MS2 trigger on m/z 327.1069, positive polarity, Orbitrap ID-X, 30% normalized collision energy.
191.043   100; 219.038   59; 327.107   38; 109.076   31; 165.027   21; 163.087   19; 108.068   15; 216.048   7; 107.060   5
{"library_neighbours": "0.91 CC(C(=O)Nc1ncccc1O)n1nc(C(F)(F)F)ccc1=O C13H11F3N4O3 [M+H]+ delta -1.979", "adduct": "[M+H]+", "candidate_formulas": "C8H19Cl2F3N6 (-1.3 ppm), C14H13F3N4O2 (+1.7 ppm), C11H14F4N4O3 (-1.8 ppm), C13H18ClF3N2O2 (-3.9 ppm); 30 CHNOPSFCl formulas within 5 ppm", "formula": "C14H13F3N4O2", "fragments": "191.043 C7H6F3N2O+, 165.027 C5H4F3N2O+, 109.076 C6H9N2+", "rdbe": "9", "smiles": "CC(C(=O)NCc1ccncc1)n1nc(C(F)(F)F)ccc1=O"}
